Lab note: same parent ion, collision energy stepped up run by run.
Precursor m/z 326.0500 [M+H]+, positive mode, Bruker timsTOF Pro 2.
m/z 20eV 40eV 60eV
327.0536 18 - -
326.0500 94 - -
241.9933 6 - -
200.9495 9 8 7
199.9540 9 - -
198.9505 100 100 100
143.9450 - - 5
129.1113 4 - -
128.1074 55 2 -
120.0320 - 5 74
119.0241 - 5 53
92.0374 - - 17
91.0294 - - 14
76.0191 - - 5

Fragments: 198.9505 C6H4BrN2O+, 128.1074 C7H14NO+, 120.0320 C6H4N2O+, 119.0241 C6H3N2O+, 92.0374 C5H4N2+, 91.0294 C5H3N2+
Formula: C13H16BrN3O2
Smiles: O=C(Nc1cncc(Br)c1)N1CCOCC2(CC2)C1
